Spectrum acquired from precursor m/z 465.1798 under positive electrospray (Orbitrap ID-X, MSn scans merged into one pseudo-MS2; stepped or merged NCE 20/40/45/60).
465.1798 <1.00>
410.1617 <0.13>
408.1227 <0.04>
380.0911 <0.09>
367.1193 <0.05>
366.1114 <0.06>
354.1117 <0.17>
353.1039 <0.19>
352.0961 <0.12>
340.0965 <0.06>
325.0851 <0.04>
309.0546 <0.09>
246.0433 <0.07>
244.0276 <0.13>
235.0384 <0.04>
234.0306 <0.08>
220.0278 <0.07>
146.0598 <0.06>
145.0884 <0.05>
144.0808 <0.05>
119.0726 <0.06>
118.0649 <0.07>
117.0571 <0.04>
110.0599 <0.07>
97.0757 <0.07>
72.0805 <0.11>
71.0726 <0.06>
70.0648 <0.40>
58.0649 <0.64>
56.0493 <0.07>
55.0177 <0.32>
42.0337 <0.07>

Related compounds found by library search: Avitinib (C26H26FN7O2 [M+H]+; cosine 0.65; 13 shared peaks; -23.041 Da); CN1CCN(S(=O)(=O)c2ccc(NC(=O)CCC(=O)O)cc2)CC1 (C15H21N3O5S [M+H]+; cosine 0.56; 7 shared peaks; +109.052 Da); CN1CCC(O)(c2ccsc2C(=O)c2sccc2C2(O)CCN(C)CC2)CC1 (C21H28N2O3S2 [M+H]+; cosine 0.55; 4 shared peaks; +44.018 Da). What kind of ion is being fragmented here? [M+H]+. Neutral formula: C24H25ClN6O2. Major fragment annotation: 354.1117 C18H17ClN5O+, 353.1039 C21H13N4O2+, 352.0961 C18H15ClN5O+, 244.0276 C12H7ClN3O+, 72.0805 C4H10N+, 70.0648 C4H8N+, 58.0649 C3H8N+, 55.0177 C3H3O+. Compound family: Diazinanes / Piperazines. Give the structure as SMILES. C=CC(=O)Nc1cccc(Oc2nc(Nc3ccc(N4CCN(C)CC4)cc3)ncc2Cl)c1.
